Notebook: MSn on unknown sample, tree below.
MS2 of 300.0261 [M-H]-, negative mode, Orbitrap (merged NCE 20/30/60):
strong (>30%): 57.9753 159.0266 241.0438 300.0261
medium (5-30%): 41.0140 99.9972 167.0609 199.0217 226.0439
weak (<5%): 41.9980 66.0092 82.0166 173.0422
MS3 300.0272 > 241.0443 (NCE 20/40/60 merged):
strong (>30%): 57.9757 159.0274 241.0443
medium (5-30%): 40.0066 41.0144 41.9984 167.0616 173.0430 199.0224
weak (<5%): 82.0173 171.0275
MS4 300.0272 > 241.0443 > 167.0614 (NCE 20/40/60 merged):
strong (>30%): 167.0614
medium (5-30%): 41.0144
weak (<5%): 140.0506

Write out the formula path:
C14H10N3OS2- -(CHNS)-> C13H9N2OS-
formula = C14H11N3OS2
smiles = O=C(CSc1ccc2ccccc2c1)Nc1nncs1
